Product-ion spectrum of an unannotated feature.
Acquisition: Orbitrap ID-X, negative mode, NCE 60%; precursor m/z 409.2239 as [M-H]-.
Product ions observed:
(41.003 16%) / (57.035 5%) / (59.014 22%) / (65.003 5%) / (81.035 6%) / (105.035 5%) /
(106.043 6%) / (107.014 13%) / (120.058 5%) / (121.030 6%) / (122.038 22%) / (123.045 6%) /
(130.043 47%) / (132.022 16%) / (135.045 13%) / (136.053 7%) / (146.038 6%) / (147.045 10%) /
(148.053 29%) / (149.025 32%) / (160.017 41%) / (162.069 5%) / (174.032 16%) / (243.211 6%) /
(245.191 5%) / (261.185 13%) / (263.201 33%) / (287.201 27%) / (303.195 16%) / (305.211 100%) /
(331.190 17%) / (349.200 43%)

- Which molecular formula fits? C22H34O7
- Which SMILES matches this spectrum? c1(CC(CCCCCCCCCC(C)O)OC(C)=O)cc(O)cc(O)c1C(=O)O
- Name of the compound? 2-[(2R,12S)-2-acetyloxy-12-hydroxytridecyl]-4,6-dihydroxybenzoic acid
- Taxa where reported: Ononis viscosa
